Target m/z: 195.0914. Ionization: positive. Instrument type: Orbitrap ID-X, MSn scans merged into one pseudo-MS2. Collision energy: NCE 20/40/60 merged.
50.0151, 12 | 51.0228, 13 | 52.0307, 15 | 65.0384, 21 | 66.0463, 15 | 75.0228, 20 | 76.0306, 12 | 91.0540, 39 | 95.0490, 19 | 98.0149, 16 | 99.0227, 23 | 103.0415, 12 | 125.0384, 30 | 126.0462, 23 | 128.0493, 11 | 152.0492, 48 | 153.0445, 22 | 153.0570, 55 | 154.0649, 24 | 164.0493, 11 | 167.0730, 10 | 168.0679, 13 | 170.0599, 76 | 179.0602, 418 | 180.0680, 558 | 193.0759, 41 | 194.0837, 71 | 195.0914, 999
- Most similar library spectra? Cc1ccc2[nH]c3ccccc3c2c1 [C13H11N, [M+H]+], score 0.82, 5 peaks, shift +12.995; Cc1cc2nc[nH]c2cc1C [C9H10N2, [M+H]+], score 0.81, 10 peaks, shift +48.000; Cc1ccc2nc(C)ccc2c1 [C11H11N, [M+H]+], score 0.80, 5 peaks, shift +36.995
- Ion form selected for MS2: [M]+
- Suggest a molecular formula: C13H11N2+
- Label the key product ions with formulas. 194.0837 C13H10N2+, 180.0680 C12H8N2+, 179.0602 C12H7N2+
- Neutral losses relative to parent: CH3 (a methyl radical) to 180.0680
- Which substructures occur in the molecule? benzene ring
- Record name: 5-methylphenazin-5-ium
- Compound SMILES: c1ccc2nc3ccccc3[n+](C)c2c1
